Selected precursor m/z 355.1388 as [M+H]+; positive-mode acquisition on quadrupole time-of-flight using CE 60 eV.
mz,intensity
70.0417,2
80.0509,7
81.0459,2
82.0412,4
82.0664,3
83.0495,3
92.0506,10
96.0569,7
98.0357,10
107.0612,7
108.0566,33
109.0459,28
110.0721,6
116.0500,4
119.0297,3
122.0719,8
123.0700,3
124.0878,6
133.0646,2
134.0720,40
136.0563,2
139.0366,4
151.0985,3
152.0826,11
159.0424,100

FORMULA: C16H17F3N4O2
NAME: N-{[(2R,5S)-5-(1H-1,2,4-triazol-5-yl)oxolan-2-yl]methyl}-2-[2-(trifluoromethyl)phenyl]acetamide
SMILES: [nH]1ncnc1C1CCC(CNC(=O)Cc2ccccc2C(F)(F)F)O1
